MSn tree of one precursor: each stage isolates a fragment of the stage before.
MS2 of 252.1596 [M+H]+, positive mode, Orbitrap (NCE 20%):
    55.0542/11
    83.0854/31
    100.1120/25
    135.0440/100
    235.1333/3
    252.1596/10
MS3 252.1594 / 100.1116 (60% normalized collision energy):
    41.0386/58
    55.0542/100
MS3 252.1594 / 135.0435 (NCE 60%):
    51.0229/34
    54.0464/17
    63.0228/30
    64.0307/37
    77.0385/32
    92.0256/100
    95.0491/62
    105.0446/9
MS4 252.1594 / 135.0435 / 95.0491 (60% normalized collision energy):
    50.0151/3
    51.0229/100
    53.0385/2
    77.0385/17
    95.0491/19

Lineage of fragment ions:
C14H22NO3+, minus C8H8O3 gives C6H14N+
C14H22NO3+, minus C6H15NO gives C8H7O2+, minus C2O gives C6H7O+
Question: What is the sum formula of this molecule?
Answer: C14H21NO3
Question: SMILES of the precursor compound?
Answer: COc1cccc(C(=O)NC(CO)CC(C)C)c1
